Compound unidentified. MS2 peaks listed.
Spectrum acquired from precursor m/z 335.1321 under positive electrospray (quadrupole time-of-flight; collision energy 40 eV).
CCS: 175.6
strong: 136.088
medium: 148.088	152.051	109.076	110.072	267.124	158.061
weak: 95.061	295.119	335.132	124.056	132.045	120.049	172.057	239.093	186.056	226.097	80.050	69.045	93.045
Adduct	[M+H]+
Neutral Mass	334.1241
Precursor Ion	C16H17F2N4O2+
Fragments	267.124 C15H15N4O+, 110.072 C5H8N3+, 95.061 C5H7N2+
Formula	C16H16F2N4O2
Rdbe	10
Groups	lactam; aniline nitrogen; benzene ring; pyrimidine
Name	1-[2-(difluoromethoxy)phenyl]-3-[(2-methylpyrimidin-4-yl)amino]pyrrolidin-2-one
Smiles	C1CN(c2ccccc2OC(F)F)C(=O)C1Nc1ccnc(C)n1
